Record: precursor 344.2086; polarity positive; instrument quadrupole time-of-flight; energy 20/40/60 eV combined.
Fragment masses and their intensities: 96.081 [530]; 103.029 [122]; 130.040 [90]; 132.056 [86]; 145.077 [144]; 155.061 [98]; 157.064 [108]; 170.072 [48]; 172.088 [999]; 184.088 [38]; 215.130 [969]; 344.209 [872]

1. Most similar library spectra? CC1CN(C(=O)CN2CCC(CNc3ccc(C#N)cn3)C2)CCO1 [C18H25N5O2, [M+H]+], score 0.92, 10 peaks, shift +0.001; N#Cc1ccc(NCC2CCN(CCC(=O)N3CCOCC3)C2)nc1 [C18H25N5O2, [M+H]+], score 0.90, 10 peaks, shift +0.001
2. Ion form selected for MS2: [M+H]+
3. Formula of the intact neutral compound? C18H25N5O2
4. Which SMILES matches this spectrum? N#Cc1cccnc1NCC1CCN(CCC(=O)N2CCOCC2)C1
